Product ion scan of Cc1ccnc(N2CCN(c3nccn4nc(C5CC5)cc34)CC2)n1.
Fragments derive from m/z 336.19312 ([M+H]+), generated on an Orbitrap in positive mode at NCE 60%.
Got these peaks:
93.04450 [4] <C5H5N2+>
94.06484 [5]
95.06015 [3] <C5H7N2+>
107.06010 [5] <C6H7N2+>
109.07580 [5]
111.05505 [4]
134.07104 [29] <C7H8N3+>
136.08671 [67] <C7H10N3+>
146.07107 [4] <C8H8N3+>
159.07931 [4] <C9H9N3+>
160.07392 [4] <C8H8N4+>
162.10247 [11] <C9H12N3+>
173.08209 [4] <C9H9N4+>
174.10251 [3]
201.11349 [100] <C11H13N4+>
227.12937 [7] <C13H15N4+>
